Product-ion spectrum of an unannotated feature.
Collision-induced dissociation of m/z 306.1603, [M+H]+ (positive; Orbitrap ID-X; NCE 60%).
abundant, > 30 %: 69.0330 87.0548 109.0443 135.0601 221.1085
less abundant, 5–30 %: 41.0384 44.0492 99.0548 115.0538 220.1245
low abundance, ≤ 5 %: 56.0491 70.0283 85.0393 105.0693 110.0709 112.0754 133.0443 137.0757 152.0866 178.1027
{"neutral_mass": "305.1540", "precursor_ion": "C16H21FN3O2+", "fragments": "221.1085 C12H14FN2O+, 135.0601 C9H8F+, 109.0443 C7H6F+, 87.0548 C3H7N2O+, 69.0330 C4H5O+", "diagnostic_ions": "109.0443 = fluorobenzyl", "formula": "C16H20FN3O2", "rdbe": "8", "groups": "amide, urea, benzene ring, aryl fluoride", "smiles": "O=C(NCC(Cc1cccc(F)c1)N1CCNC1=O)C1CC1"}
